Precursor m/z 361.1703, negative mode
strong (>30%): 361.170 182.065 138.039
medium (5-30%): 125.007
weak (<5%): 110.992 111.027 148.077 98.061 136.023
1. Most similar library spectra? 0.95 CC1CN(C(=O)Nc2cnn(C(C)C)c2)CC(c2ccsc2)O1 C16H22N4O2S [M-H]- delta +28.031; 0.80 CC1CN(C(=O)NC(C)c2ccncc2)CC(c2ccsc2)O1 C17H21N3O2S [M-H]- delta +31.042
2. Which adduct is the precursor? [M-H]-
3. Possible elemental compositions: C18H26N4O2S (-0.2 ppm), C13H29F3N4S2 (-2.8 ppm), C15H25ClF2N6 (-5.9 ppm), C18H23FN4O3 (+6.0 ppm), C15H30N4O2S2 (-9.5 ppm); 59 CHNOPSFCl formulas within 10 ppm
4. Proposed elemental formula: C18H26N4O2S
5. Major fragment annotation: 182.065 C9H12NOS-; 138.039 C7H8NS-; 125.007 C6H5OS-; 110.992 C5H3OS-
6. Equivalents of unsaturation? 8
7. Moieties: urea; morpholine; thiophene; pyrazole
8. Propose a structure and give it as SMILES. CCC(C)n1ncc(NC(=O)N2CC(C)OC(c3ccsc3)C2)c1C
9. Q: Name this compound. N-[1-(butan-2-yl)-5-methyl-1H-pyrazol-4-yl]-2-methyl-6-(thiophen-3-yl)morpholine-4-carboxamide
10. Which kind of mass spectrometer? Bruker timsTOF Pro 2
11. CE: 20 eV
12. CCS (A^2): 198.6
